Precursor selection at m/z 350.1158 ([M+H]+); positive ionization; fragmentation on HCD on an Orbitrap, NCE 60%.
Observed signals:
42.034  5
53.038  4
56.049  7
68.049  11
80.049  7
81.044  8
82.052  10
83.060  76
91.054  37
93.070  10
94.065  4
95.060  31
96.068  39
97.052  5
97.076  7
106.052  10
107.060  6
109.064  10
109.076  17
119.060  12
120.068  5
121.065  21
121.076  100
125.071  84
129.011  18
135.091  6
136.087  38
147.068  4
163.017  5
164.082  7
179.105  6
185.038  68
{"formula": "C16H19N3O4S", "smiles": "Cc1ccccc1OCC(=O)N1CC(S(=O)(=O)c2nccn2C)C1"}
